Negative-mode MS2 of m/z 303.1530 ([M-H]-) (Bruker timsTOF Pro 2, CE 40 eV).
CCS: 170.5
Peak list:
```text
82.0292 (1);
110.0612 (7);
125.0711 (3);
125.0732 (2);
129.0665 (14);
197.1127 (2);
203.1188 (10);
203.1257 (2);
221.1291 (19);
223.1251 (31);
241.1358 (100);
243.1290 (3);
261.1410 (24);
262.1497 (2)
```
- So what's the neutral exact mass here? 304.1598
- What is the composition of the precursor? C14H21F2N2O3-
- Give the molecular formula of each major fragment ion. 261.1410 C12H19F2N2O2-, 241.1358 C12H18FN2O2-, 223.1251 C12H16FN2O-, 221.1291 C12H17N2O2-, 129.0665 C5H9N2O2-
- Fragment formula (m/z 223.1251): C12H16FN2O-
- Determine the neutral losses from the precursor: C2H2O (ketene) to 261.1410
- what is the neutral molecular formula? C14H22F2N2O3
- Ring/double-bond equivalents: 4
- Moieties: amide, alcohol, pyrrolidine
- Output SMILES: CC(=O)N1CC(O)CC1C(=O)NCC1CCC(F)(F)CC1
